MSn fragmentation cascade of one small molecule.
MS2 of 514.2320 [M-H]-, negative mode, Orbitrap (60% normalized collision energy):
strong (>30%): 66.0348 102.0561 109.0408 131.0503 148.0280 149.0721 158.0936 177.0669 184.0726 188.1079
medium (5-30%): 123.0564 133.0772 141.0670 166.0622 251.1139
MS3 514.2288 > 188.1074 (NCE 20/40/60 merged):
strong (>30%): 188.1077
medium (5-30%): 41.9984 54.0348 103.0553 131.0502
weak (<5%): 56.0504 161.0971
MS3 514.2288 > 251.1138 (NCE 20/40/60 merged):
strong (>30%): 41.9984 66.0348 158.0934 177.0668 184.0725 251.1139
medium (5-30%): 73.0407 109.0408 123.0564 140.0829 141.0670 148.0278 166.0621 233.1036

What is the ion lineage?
C25H32N5O7- -(C13H18N4O6)-> C12H14NO-
Q: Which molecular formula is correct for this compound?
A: C25H33N5O7
Q: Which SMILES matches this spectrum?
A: CCC(NC(=O)CC(NC(=O)C(CO)NC(=O)C(CC)NC(=O)c1ccc[nH]1)c1ccccc1)C(=O)O
Q: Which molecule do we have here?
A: Asterinin D
